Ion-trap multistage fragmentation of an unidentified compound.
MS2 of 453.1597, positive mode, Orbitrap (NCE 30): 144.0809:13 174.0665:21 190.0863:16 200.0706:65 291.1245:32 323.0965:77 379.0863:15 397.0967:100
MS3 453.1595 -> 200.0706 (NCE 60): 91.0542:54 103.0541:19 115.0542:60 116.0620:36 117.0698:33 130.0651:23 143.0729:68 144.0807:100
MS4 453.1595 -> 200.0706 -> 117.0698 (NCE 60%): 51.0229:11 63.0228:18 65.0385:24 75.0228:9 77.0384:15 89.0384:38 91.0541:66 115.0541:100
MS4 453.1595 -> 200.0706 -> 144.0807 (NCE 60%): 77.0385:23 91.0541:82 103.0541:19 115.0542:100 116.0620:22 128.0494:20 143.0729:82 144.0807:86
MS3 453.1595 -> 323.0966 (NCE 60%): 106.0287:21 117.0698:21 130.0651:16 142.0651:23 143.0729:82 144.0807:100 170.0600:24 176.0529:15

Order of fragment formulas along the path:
C23H25N4O4S+ -(C11H15N3O2S)-> C12H10NO2+ -(C3HNO2)-> C9H9+
C23H25N4O4S+ -(C11H15N3O2S)-> C12H10NO2+ -(C2O2)-> C10H10N+
C23H25N4O4S+ -(C6H10O3)-> C17H15N4OS+
{"adduct": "[M+H]+", "formula": "C23H24N4O4S", "smiles": "CC(C)(C)OC(=O)CN1C(=O)C(Sc2nnc(-c3ccncc3)o2)CCc2ccccc21"}
